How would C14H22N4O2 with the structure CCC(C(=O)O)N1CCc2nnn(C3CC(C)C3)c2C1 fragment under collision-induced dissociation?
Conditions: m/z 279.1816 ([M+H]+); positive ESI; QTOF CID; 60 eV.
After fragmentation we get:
mz,intensity
67.041,3
68.025,5
70.065,33
80.050,7
82.052,4
82.066,4
88.076,12
93.056,2
95.060,8
96.056,100
97.075,2
121.076,8
Collision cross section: 167.1
